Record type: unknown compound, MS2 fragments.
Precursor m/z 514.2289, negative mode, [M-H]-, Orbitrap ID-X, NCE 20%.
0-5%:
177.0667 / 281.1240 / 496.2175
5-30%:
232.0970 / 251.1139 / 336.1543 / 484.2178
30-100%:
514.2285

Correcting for [M-H]-, the parent compound comes out at 514.2289 + 1.0073 = 515.2362 Da.
5 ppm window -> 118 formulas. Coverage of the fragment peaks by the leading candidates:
C26H34FN5O3S -0.9 ppm, 100%
C19H34N9O6P -1.5 ppm, 100%
C25H33N5O7 -3.5 ppm, 100%
Coverage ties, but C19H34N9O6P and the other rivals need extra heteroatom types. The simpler C25H33N5O7 is right (-3.5 ppm; RDBE 12).
With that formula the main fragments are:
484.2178 C24H30N5O6-, loss of formaldehyde (CH2O)
281.1240 C12H17N4O4-, loss of C13H15NO3
232.0970 C13H14NO3-, loss of C12H18N4O4
177.0667 C9H9N2O2-, loss of C16H23N3O5
Fragment-to-structure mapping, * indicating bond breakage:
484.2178 *C(NC(=O)C(CC)NC(=O)c1ccc[nH]1)C(=O)NC(CC(=O)NC(CC)C(=O)O)c1ccccc1
281.1240 *NC(=O)C(CO)NC(=O)C(CC)NC(=O)c1ccc[nH]1
232.0970 *C(CC(=O)NC(CC)C(=O)O)c1ccccc1
177.0667 *C(=O)C(CC)NC(=O)c1ccc[nH]1
Name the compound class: Organic acids and derivatives > Peptidomimetics > Hybrid peptides
Source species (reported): Aster tataricus
Assigned: Asterinin D / C25H33N5O7 / c1cc[nH]c1C(=O)NC(CC)C(=O)NC(CO)C(=O)NC(CC(=O)NC(CC)C(=O)O)c1ccccc1
